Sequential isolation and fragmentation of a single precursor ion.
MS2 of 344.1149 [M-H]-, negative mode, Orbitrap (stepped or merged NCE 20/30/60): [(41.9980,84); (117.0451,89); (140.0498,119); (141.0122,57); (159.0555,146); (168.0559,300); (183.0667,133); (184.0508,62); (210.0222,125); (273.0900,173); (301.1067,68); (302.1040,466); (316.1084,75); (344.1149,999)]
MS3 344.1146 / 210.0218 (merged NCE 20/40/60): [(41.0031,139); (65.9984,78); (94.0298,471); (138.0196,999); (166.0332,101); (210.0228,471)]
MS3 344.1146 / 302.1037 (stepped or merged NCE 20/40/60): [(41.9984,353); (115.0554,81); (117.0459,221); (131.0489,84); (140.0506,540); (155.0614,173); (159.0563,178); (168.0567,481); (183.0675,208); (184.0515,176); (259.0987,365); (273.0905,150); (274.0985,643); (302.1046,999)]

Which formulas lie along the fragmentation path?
C19H14N5O2-, minus C2H2O gives C17H12N5O-
Formula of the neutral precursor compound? C19H15N5O2
Best-matching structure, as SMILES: CC(=O)Nc1cccc(-c2nc(-c3cccc(-c4ccn[nH]4)c3)no2)c1
Exam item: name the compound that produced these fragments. N-(3-{3-[3-(1H-PYRAZOL-5-YL)PHENYL]-1,2,4-OXADIAZOL-5-YL}PHENYL)ACETAMIDE
